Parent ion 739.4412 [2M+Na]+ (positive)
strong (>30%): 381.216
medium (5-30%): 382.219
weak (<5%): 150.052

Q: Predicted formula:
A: C21H30N2O3
Q: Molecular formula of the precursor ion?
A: C42H60N4NaO6+
Q: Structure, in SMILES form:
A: C1CCN(CC(=O)N2CCC(CCc3ccc(C)cc3)CC2)C1C(=O)O
Q: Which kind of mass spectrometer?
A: Bruker timsTOF Pro 2
Q: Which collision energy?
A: 40 eV
Q: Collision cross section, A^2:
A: 284.9
